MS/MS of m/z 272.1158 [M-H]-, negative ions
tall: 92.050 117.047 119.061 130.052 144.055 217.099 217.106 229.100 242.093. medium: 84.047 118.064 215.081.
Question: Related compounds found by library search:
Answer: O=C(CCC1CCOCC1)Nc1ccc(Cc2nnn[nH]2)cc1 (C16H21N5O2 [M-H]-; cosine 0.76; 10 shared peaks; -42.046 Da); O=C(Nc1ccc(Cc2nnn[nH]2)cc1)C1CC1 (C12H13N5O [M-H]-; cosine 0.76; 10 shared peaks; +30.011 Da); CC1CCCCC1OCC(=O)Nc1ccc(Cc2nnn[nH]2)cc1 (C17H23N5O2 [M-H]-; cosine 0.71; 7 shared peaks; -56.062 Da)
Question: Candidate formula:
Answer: C13H15N5O2
Question: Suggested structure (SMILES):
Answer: O=C(Nc1ccc(Cc2nnn[nH]2)cc1)C1CCCO1
Question: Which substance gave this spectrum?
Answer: N-{4-[(1H-1,2,3,4-tetrazol-5-yl)methyl]phenyl}oxolane-2-carboxamide
Question: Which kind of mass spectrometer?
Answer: Bruker timsTOF Pro 2
Question: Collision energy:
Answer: 40 eV
Question: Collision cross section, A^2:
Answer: 177.9
